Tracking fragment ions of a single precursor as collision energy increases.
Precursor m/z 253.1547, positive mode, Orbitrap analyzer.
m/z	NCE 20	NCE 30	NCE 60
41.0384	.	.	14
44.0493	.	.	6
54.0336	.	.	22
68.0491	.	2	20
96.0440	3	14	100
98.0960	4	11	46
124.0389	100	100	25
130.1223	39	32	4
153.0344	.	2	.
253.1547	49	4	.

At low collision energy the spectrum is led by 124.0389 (C6H6NO2+); at high energy, 96.0440 (C5H6NO+) takes over.
adduct: [M+H]+
fragments: 130.1223 C7H16NO+; 124.0389 C6H6NO2+; 98.0960 C6H12N+; 96.0440 C5H6NO+; 68.0491 C4H6N+; 54.0336 C3H4N+; 41.0384 C3H5+
formula: C13H20N2O3
smiles: COCC1CCN(C(=O)CCc2ccon2)CC1
